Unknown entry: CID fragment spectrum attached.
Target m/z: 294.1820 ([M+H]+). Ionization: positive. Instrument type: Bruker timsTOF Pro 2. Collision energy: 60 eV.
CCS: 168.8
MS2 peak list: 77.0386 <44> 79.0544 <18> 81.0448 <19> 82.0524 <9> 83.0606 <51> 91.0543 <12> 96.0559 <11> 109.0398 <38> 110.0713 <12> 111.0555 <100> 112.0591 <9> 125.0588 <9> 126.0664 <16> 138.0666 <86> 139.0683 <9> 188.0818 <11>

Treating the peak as [M+H]+ leaves a neutral of 294.1820 - 1.0073 = 293.1747 Da.
Formula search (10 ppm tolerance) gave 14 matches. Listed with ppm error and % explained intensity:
C8H23N9OS +0.3 ppm, 54%
C15H23N3O3 +2.7 ppm, 94%
C9H24N7O2P +6.2 ppm, 58%
C10H21F2N7O -9.7 ppm, 56%
Fragments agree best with C15H23N3O3, which has 6 rings plus double bonds and a +2.7 ppm error.
Here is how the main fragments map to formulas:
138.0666 C6H8N3O+, loss of C9H16O2
126.0664 C5H8N3O+, loss of C10H16O2
111.0555 C5H7N2O+, loss of C10H17NO2
109.0398 C5H5N2O+, loss of C10H19NO2
91.0543 C7H7+, loss of C8H17N3O3
83.0606 C4H7N2+, loss of C11H17NO3
81.0448 C4H5N2+, loss of C11H19NO3
79.0544 C6H7+, loss of C9H17N3O3
77.0386 C6H5+, loss of C9H19N3O3
Explained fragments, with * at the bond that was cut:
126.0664 *N(*)c1nccn(C)c1=O
111.0555 *c1nccn(C)c1=O
109.0398 *c1nccn(C)c1=O
Structure: C12(CCN(c3nccn(C)c3=O)CC1)C(O)CC2OCC (C15H23N3O3).
